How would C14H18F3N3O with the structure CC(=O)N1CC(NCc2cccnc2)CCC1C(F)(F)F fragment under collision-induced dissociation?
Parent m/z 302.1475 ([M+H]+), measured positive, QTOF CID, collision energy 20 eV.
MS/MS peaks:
302.1482 100
260.1376 14
209.0903 5
194.0793 16
167.0796 2
152.0686 60
109.0768 3
94.0657 65
92.0501 9
